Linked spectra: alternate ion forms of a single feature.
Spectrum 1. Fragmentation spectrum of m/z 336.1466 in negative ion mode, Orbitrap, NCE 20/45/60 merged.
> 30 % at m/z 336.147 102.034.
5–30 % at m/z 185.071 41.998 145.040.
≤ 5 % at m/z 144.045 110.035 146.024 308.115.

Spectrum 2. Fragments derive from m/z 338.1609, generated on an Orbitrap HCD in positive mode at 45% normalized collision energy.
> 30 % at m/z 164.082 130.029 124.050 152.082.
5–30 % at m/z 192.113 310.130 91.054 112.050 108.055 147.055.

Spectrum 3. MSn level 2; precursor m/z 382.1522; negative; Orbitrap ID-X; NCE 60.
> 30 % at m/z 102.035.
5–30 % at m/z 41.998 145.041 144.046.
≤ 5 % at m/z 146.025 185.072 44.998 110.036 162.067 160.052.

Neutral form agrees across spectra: 337.1539 from 336.1466 as [M-H]-; 337.1536 from 338.1609 as [M+H]+; 337.1540 from 382.1522 as [M+HCOO]-.
FORMULA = C18H19N5O2
FRAGMENTS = from the [M+HCOO]- precursor, 185.072 C11H9N2O-, 145.041 C8H5N2O-, 144.046 C9H6NO-, 102.035 C7H4N-, 41.998 CNO-
SMILES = CCOc1nccnc1N1CCC(NC(=O)c2ccc(C#N)cc2)C1
NAME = 4-CYANO-N-[1-(3-ETHOXYPYRAZIN-2-YL)PYRROLIDIN-3-YL]BENZAMIDE
